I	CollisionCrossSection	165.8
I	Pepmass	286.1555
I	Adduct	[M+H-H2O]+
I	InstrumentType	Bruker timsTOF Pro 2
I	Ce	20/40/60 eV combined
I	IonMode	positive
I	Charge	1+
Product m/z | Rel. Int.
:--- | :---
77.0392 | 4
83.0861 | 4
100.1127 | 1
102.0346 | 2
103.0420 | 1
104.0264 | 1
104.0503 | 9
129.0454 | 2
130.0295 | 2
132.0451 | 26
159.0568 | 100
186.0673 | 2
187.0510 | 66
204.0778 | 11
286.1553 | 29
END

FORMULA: C16H21N3O3
SMILES: CC(C)(O)C(C)(C)NC(=O)Cn1ncc2ccccc2c1=O
NAME: N-(3-hydroxy-2,3-dimethylbutan-2-yl)-2-(1-oxo-1,2-dihydrophthalazin-2-yl)acetamide
